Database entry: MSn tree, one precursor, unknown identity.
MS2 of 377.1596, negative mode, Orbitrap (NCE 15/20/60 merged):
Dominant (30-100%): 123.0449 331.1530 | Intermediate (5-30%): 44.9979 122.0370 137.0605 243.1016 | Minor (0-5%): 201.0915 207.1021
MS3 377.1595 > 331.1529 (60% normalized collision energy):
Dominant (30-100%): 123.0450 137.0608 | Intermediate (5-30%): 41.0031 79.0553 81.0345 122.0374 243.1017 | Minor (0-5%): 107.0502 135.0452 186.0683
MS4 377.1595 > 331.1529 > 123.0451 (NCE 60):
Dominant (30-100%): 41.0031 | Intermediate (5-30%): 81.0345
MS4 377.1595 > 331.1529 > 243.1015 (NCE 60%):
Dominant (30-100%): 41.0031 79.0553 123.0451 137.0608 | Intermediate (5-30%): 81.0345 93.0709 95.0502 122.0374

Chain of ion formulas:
C20H25O7- -(CH2O2)-> C19H23O5- -(C12H16O3)-> C7H7O2-
C20H25O7- -(CH2O2)-> C19H23O5- -(C4H8O2)-> C15H15O3-
Which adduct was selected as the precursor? [M+HCOO]-. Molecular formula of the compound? C19H24O5. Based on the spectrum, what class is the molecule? Diphenylethers. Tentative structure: Cc1cc(O)cc(Oc2cc(C)c(CC(O)C(C)(C)O)c(O)c2)c1.
